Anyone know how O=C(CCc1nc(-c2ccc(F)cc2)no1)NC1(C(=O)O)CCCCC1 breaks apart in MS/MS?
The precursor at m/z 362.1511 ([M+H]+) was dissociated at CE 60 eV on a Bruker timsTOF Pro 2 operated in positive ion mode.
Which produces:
strong (>30%): 95.030 98.097 137.052 148.056
medium (5-30%): 79.055 81.070 100.040 146.040 148.020 163.067 174.036 191.062
Ion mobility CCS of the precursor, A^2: 184.8
